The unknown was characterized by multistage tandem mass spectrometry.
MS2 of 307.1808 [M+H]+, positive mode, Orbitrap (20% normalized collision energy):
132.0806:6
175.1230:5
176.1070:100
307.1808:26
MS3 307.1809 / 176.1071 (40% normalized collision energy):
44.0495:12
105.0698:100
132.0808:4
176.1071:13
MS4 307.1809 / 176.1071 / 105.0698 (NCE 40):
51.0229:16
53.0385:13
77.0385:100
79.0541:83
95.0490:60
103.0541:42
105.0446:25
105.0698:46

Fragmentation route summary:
C20H23N2O+, minus C9H9N gives C11H14NO+, minus C3H5NO gives C8H9+
Molecular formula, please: C20H22N2O. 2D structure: Cc1cccc(CC(=O)NCCn2c(C)cc3ccccc32)c1.
